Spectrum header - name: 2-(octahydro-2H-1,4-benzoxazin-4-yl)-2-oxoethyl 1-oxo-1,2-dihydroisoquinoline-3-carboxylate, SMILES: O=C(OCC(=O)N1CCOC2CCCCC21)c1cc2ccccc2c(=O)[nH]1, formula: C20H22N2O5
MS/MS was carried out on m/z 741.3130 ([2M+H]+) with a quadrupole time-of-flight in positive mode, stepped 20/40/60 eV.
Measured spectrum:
140.1070 , 24
142.1229 , 313
144.0448 , 96
154.1234 , 25
172.0400 , 373
182.1190 , 55
230.0455 , 355
371.1608 , 999
CCS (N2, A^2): 266.3
